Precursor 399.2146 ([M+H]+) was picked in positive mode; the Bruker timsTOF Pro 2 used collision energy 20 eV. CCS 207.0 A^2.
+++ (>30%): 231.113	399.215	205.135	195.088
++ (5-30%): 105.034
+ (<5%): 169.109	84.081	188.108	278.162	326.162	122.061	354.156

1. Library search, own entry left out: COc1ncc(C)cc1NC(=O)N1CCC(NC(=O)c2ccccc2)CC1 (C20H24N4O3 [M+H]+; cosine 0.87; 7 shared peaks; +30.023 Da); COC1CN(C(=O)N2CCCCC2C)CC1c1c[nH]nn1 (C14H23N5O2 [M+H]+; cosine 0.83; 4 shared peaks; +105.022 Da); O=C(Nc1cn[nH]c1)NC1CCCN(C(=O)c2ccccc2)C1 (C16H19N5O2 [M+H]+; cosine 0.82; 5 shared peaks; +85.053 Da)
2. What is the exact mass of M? 398.2066
3. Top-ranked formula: C20H26N6O3
4. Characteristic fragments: 105.034 = benzoyl, 84.081 = tetrahydropyridinium (piperidine type)
5. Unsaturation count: 11
6. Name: 4-benzamido-N-{1-[(dimethylcarbamoyl)methyl]-1H-pyrazol-4-yl}piperidine-1-carboxamide
7. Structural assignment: CN(C)C(=O)Cn1cc(NC(=O)N2CCC(NC(=O)c3ccccc3)CC2)cn1
